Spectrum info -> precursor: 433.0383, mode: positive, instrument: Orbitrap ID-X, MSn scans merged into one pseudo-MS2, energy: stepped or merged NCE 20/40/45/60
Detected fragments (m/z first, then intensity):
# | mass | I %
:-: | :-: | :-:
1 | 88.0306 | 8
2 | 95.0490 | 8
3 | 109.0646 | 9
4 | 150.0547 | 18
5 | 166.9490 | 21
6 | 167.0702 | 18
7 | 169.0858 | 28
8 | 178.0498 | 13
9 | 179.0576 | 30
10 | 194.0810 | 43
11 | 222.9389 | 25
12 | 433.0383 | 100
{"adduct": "[M+H]+", "formula": "C19H17BrN2O5", "smiles": "COc1cc(OC)c(C=NNC(=O)c2cc3cc(Br)ccc3o2)c(OC)c1"}
